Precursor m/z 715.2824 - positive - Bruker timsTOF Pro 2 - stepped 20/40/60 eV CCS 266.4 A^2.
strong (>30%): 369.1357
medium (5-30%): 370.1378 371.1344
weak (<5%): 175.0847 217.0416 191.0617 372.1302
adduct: [2M+Na]+
formula: C17H22N4O2S
rdbe: 9
smiles: COc1nc(C)ccc1CNC(=O)NC(c1ncc(C)s1)C1CC1
name: 3-[cyclopropyl(5-methyl-1,3-thiazol-2-yl)methyl]-1-[(2-methoxy-6-methylpyridin-3-yl)methyl]urea
